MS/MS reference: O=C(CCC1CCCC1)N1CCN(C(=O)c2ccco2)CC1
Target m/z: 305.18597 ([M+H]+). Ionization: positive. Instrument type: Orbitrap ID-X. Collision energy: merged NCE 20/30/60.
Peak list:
mz_array: [55.05384, 79.05376, 81.06940, 95.01230, 107.08527, 138.05471, 164.07049, 181.09721, 305.18756]
intensity_array: [77, 188, 33, 422, 89, 242, 43, 999, 59]
ann: ["C4H7+", "C6H7+", "C6H9+", "C5H3O2+", "C8H11+", "C7H8NO2+", "C9H10NO2+", "C9H13N2O2+", null]
